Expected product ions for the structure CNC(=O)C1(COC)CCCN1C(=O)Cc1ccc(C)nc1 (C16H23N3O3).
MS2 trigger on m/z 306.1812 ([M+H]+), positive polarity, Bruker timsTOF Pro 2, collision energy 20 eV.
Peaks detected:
#ProductMz	Abundance
114.0923	100
134.0609	13
173.1295	23
247.1447	55
274.1553	24
275.1466	12
306.1820	44
Ion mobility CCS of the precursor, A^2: 173.7
